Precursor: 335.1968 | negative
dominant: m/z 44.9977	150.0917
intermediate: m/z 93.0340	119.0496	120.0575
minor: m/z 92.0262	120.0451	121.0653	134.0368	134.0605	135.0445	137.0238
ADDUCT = [M+HCOO]-
CANDIDATE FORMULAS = C12H27ClN6 (+0.1 ppm), C10H23FN8O (+2.5 ppm), C17H26N2O2 (-2.9 ppm)
FORMULA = C17H26N2O2
FRAGMENTS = 150.0917 C9H12NO-; 121.0653 C8H9O-; 120.0575 C8H8O-; 119.0496 C8H7O-; 93.0340 C6H5O-
GROUPS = phenol; urea; benzene ring
SMILES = CC(c1cccc(O)c1)N(C)C(=O)NC1CCCCCC1
INSTRUMENT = Orbitrap ID-X
COLLISION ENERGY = NCE 60%
